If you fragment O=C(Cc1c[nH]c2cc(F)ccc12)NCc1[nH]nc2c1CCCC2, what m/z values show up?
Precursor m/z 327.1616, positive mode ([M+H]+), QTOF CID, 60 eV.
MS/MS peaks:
- m/z 135.093 intensiteit 100
- m/z 148.057 intensiteit 77
- m/z 107.061 intensiteit 47
- m/z 128.050 intensiteit 10
- m/z 101.039 intensiteit 8
- m/z 108.082 intensiteit 7
- m/z 81.070 intensiteit 6
- m/z 91.055 intensiteit 5
Ion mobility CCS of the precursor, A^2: 180.1
